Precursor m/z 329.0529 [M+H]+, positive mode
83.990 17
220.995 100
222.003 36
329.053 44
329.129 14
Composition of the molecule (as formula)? C15H12N4OS2
Label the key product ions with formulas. 220.995 C8H5N4S2+
Structure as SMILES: Cc1ccc(OCc2nnc3sc(-c4cccs4)nn23)cc1
Which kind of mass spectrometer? Orbitrap ID-X
CE: NCE 20
